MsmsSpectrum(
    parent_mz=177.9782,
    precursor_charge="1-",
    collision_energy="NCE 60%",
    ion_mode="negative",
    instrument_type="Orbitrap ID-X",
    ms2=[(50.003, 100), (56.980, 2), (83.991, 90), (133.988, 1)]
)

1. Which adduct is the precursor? [M-H]-
2. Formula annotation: C5H3F2NO2S
3. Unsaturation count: 4
4. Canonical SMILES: O=C(O)C(F)(F)c1nccs1
